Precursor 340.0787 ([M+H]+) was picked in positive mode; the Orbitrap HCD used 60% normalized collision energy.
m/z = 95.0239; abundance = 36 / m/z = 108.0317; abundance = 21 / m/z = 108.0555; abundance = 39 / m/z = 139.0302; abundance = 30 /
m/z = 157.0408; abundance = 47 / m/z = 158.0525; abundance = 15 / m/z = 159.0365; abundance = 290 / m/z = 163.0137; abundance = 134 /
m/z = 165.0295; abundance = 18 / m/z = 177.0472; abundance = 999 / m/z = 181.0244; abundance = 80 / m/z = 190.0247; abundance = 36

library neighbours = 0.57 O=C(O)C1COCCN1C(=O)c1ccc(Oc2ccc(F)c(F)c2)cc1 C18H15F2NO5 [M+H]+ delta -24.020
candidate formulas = C12H11F2N7OS (+0.1 ppm), C17H13F4NS (+2.8 ppm), C11H15F2N3O5S (+4.1 ppm); 46 CHNOPSFCl formulas within 5 ppm
formula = C12H11F2N7OS
precursor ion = C12H12F2N7OS+
fragments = 159.0365 C6H5F2N2O+, 108.0555 C5H6N3+, 95.0239 C4H3N2O+
smiles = n1sc(NC(=O)c2ccn(CC(F)F)n2)nc1-c1cnn(C)c1
